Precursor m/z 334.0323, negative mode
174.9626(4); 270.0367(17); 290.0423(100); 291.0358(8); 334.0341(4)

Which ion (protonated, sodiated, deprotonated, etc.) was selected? [M-H]-
Formula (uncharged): C13H15ClFNO4S
MS2 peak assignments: 291.0358 C11H14ClNO4S-, 290.0423 C12H14ClFNO2S-, 174.9626 C6H4ClO2S-
What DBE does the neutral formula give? 6
Structure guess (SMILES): CC1C(C(=O)O)CCCN1S(=O)(=O)c1ccc(Cl)cc1F
Identified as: 1-(4-chloro-2-fluorobenzenesulfonyl)-2-methylpiperidine-3-carboxylic acid
Which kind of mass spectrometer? Bruker timsTOF Pro 2
Collision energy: 20 eV
Collision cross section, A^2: 173.1
